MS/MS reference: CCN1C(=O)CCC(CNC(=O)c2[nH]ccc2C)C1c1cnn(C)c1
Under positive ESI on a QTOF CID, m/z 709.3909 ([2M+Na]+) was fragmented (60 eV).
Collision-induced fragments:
259.1535: 230
285.1322: 52
366.1903: 999
